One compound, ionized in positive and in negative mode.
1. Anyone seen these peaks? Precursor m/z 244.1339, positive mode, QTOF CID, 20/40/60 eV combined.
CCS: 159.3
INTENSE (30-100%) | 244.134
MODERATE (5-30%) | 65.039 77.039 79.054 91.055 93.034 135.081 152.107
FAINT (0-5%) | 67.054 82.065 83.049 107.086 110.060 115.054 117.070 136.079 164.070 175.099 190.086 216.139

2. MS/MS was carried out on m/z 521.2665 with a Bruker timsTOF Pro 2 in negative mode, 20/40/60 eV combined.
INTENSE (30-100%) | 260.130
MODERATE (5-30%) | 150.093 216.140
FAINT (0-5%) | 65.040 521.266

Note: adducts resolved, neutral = 261.1372 from 244.1339 as [M+H-H2O]+; 261.1369 from 521.2665 as [2M-H]-.
1. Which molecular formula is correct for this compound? C15H19NO3
2. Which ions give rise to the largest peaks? from the [2M-H]- precursor, 260.130 C15H18NO3-, 216.140 C14H18NO-, 150.093 C9H12NO-
3. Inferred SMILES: O=C(NC1CC2(C(=O)O)CC12)C1C2C3CCC(C3)C12
4. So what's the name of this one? (1RS,3SR,4SR)-3-[(1R,2S,3R,4R,5S)-tricyclo[3.2.1.0,2,4]octane-3-amido]bicyclo[2.1.0]pentane-1-carboxylic acid
